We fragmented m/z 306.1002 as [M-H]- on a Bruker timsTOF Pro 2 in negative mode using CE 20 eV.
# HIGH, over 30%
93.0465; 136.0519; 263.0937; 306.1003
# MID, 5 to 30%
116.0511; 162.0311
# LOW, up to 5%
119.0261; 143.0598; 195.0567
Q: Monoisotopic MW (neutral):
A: 307.1069
Q: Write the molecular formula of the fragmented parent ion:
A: C16H12N5O2-
Q: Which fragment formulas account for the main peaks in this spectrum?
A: 263.0937 C15H11N4O-; 136.0519 C6H6N3O-; 93.0465 C5H5N2-
Q: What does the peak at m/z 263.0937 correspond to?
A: C15H11N4O-
Q: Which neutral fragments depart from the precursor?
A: CHNO (isocyanic acid) to 263.0937
Q: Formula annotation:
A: C16H13N5O2
Q: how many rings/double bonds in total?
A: 13
Q: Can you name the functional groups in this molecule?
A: amide, benzene ring, pyridine, pyrazole
Q: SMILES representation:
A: O=C(N)c1cccc(NC(=O)c2ccccc2-n2cccn2)n1
